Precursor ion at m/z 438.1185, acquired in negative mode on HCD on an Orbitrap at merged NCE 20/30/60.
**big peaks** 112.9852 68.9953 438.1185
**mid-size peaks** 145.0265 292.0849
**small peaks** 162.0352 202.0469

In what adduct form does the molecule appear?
[M-H]-
Neutral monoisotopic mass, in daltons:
439.1274
Formulas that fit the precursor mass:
C22H16F3N5O2 (+0.4 ppm), C12H23F2N3O12 (+1.8 ppm), C21H21ClF3N3O2 (-3.8 ppm), C22H19F2N5OS (-4.7 ppm); 120 CHNOPSFCl formulas within 5 ppm
Suggest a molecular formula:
C21H21ClF3N3O2
Precursor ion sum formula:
C21H20ClF3N3O2-
Which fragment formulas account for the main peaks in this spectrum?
292.0849 C14H15ClN3O2-, 145.0265 C7H4F3-, 68.9953 CF3-
Fragment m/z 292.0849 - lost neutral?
C7H5F3
rdbe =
11
Report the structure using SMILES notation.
O=C(CNC(=O)c1cccc(C(F)(F)F)c1)NC1CCN(Cc2ccc(Cl)cc2)C1
Library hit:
CCR2 antagonist 4
